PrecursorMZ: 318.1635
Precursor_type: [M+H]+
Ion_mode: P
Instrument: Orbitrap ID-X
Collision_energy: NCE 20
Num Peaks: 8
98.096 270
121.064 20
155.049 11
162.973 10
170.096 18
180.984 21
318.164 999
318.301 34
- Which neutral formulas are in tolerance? C11H22F3N3O4 (-0.1 ppm), C17H23N3OS (+0.1 ppm), C15H25FNO3P (+1.9 ppm), C19H24ClNO (+5.0 ppm), C10H20FN9S (+5.0 ppm); 14 CHNOPSFCl formulas within 5 ppm
- From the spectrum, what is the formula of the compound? C17H23N3OS
- List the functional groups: amide; tertiary amine; nitrile; piperidine; thiophene
- Assigned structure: N#Cc1c(NC(=O)CN2CCCCC2)sc2c1CCCCC2
